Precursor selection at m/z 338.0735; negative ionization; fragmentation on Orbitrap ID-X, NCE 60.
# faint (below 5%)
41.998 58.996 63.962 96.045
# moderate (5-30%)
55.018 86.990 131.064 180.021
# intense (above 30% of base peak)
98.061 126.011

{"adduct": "[M-H]-", "neutral_mass": "339.0808", "formula": "C15H18ClN3O2S", "precursor_ion": "C15H17ClN3O2S-", "diagnostic_ions": "41.998 = cyanate", "rdbe": "8", "smiles": "CCN=C1SC(C(=O)Nc2ccc(Cl)cc2)CC(=O)N1CC"}
